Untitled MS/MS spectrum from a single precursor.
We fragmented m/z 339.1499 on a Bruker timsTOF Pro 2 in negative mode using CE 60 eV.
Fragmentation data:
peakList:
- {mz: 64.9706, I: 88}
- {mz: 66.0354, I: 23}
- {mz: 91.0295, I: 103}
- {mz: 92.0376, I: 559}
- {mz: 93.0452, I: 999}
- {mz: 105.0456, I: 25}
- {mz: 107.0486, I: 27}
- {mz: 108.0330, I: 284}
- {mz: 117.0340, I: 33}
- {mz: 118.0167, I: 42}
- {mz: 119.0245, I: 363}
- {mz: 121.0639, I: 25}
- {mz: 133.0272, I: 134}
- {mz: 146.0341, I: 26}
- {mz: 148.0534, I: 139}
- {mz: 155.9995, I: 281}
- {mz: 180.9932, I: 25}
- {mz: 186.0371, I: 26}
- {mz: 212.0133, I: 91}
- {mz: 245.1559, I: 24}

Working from [M-H]-: M = 339.1499 + 1.0073 = 340.1572 Da.
Neutral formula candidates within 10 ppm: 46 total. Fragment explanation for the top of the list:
C13H18F2N8O 0.0 ppm, 91%
C15H24N4O3S +0.8 ppm, 97%
C15H21FN4O4 +7.3 ppm, 85%
C11H20N10OS +8.7 ppm, 85%
The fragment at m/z 64.9706 argues against C13H18F2N8O, since only C15H24N4O3S gives a fit, namely HO2S-.
The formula C15H24N4O3S best accounts for the observed fragments, at +0.8 ppm and RDBE 6.
Here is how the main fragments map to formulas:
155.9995 C5H4N2O2S-, loss of C10H19N2O
119.0245 C6H3N2O-, loss of C9H20N2O2S
93.0452 C5H5N2-, loss of C10H18N2O3S
92.0376 C5H4N2-, loss of C10H19N2O3S
91.0295 C5H3N2-, loss of C10H20N2O3S
Fragment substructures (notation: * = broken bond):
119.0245 *C(=O)Nc1ccc(*)cn1
93.0452 *Nc1ccc(*)cn1
92.0376 *Nc1ccc(*)cn1
91.0295 *Nc1ccc(*)cn1
Taken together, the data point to CNS(=O)(=O)c1ccc(NC(=O)N2CC(C)(C)C2C(C)C)nc1 (C15H24N4O3S).
